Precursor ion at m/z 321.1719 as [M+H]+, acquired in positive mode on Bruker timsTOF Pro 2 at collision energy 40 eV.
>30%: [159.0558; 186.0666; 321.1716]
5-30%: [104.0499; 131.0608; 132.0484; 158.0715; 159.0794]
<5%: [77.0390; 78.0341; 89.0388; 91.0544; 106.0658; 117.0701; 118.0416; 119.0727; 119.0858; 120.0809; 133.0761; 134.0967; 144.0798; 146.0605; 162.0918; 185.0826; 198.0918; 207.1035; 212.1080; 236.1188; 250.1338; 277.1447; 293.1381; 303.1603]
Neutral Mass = 320.1637
Precursor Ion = C19H21N4O+
Fragments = 186.0666 C10H8N3O+; 158.0715 C9H8N3+; 104.0499 C7H6N+
Diagnostic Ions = 91.0544 = benzyl/tropylium; 77.0390 = phenyl
Formula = C19H20N4O
Rdbe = 12
Groups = amide, benzene ring
Smiles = CCc1cccc(C)c1NC(=O)c1ccc(-n2cncn2)c(C)c1
